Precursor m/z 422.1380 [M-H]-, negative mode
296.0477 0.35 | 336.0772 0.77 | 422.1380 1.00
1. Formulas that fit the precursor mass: C12H28ClFN5O6P (+0.7 ppm), C21H22N5O3P (-1.8 ppm), C22H22ClN5O2 (-2.2 ppm), C16H26ClF4NO5 (+4.0 ppm), C13H31Cl2N5O4S (-5.0 ppm); 88 CHNOPSFCl formulas within 5 ppm
2. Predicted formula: C22H22ClN5O2
3. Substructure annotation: amide, methoxy, benzene ring, aryl chloride
4. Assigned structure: c1(Cl)ccc(C2=NC(CC(=O)NCC)c3nnc(C)n3-c3ccc(OC)cc32)cc1
5. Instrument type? Orbitrap ID-X
6. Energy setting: NCE 20%
